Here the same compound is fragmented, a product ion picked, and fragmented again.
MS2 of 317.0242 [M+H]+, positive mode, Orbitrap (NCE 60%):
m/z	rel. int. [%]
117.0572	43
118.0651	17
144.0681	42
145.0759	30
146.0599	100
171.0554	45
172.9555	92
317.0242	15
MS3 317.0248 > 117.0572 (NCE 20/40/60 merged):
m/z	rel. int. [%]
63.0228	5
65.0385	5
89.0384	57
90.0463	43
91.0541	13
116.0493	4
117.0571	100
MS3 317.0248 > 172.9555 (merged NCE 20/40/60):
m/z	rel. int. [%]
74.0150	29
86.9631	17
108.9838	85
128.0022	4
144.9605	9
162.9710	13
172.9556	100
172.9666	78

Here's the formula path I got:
C16H11Cl2N2O+ -(C9H8N2)-> C7H3Cl2O+
Formula	C16H10Cl2N2O
Smiles	O=C(Nc1cnc2ccccc2c1)c1ccc(Cl)c(Cl)c1
